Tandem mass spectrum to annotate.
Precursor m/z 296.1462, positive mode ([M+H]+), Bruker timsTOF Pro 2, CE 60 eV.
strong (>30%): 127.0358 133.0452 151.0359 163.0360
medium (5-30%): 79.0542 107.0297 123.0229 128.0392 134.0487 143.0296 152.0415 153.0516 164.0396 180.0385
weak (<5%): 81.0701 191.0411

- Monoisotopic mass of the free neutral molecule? 295.1384
- Identify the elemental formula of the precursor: C16H20F2NO2+
- What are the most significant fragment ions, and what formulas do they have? 163.0360 C10H5F2+, 151.0359 C9H5F2+, 143.0296 C10H4F+, 133.0452 C9H6F+, 127.0358 C7H5F2+
- Ion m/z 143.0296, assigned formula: C10H4F+
- Loss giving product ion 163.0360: C6H15NO2
- What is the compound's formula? C16H19F2NO2
- Unsaturation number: 7
- Moieties: amide, benzene ring, aryl fluoride
- Name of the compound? 2-(2,4-difluorophenyl)-N-[2-(oxolan-2-yl)ethyl]cyclopropane-1-carboxamide
- Write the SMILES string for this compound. O=C(NCCC1CCCO1)C1CC1c1ccc(F)cc1F
